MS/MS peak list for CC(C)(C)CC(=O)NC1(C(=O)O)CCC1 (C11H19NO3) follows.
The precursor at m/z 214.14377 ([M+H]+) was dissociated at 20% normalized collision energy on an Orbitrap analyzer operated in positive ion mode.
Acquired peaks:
{57.06969|26(C4H9+) 70.06487|41(C4H8N+) 71.08528|19(C5H11+) 99.08023|43(C6H11O+) 116.07041|100(C5H10NO2+) 146.02358|2 168.13831|2(C10H18NO+) 214.14406|2(C11H20NO3+)}
